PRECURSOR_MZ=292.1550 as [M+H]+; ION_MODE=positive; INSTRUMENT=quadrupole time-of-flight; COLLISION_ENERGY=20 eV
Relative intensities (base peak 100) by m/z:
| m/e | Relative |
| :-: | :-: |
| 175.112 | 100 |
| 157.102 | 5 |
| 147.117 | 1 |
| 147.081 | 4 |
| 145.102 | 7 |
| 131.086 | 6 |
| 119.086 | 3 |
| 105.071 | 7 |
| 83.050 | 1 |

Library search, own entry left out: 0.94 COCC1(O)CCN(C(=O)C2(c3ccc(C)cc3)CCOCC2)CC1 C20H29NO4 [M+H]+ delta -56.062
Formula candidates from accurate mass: C13H22FNO5 (-1.6 ppm), C16H21NO4 (+2.3 ppm), C7H20F3N7S (+8.3 ppm); 17 CHNOPSFCl formulas within 10 ppm
What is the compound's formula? C16H21NO4
What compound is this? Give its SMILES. Cc1ccc(C2(C(=O)N(C)CC(=O)O)CCOCC2)cc1
